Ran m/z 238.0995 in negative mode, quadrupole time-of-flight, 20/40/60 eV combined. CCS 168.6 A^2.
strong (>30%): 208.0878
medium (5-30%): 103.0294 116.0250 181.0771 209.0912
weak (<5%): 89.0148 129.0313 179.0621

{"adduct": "[M-H]-", "formula": "C14H13N3O", "smiles": "N#Cc1ccc(NC(CO)c2ccccc2)nc1"}
